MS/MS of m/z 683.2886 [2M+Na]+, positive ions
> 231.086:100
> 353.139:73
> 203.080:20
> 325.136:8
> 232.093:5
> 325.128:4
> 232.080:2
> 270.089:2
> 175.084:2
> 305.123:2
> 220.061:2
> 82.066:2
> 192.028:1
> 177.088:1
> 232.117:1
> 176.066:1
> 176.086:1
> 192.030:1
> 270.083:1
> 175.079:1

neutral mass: 330.1492
formula: C17H19FN4O2
smiles: CC1(Cn2cc(C(=O)N3CCC3c3ccccc3F)nn2)COC1
instrument: Bruker timsTOF Pro 2
collision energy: 60 eV
ccs: 263.9
